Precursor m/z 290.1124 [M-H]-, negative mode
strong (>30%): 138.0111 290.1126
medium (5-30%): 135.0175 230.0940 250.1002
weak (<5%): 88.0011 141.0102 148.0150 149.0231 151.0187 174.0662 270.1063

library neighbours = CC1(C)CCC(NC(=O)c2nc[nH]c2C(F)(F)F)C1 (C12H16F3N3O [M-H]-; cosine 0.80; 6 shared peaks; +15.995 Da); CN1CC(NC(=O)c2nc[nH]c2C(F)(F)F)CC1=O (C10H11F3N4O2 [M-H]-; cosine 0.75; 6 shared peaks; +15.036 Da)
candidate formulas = C12H16F3N3O2 (+0.7 ppm), C9H17F4N3O3 (-3.2 ppm), C8H18N7O3P (-4.1 ppm), C14H23ClFNS (-9.3 ppm), C8H12F3N9 (+10.0 ppm); 24 CHNOPSFCl formulas within 10 ppm
formula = C12H16F3N3O2
precursor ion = C12H15F3N3O2-
smiles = O=C(NCC1CCCCC1O)c1nc[nH]c1C(F)(F)F
instrument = Bruker timsTOF Pro 2
collision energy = stepped 20/40/60 eV
ccs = 162.5
